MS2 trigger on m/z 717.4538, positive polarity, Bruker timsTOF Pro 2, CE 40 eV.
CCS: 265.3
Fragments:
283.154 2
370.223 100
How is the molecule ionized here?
[2M+Na]+
Top-ranked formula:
C18H29N5O2
Annotated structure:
CN(C)C(=O)CC1(O)CCCN(Cc2nnc(C3CC3)n2C2CC2)C1
